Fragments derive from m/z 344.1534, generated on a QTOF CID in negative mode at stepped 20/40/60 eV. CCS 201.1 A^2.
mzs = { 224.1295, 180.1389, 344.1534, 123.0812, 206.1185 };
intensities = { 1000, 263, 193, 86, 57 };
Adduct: [M-H]-
Candidate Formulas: C16H27NO5S (-0.9 ppm), C20H19N5O (+5.0 ppm), C16H24FNO6 (+5.5 ppm); 49 CHNOPSFCl formulas within 10 ppm
Formula: C16H27NO5S
Fragments: 224.1295 C12H18NO3-, 206.1185 C12H16NO2-, 180.1389 C11H18NO-, 123.0812 C8H11O-
Name: 2-(1-{[cyclopropyl(1-methanesulfonylpropan-2-yl)carbamoyl]methyl}cyclopentyl)acetic acid
Smiles: CC(CS(C)(=O)=O)N(C(=O)CC1(CC(=O)O)CCCC1)C1CC1
